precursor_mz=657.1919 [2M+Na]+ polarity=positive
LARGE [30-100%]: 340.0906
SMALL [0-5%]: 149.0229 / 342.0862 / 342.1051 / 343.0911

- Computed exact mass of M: 317.1012
- Neutral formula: C15H15N3O5
- Assign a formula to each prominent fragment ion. 340.0906 C15H15N3NaO5+
- Resolved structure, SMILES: Cc1nnc(C2COCCN2C(=O)c2ccc3c(c2)OCO3)o1
- Instrument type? Bruker timsTOF Pro 2
- Which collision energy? 60 eV
- Collision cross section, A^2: 251.2
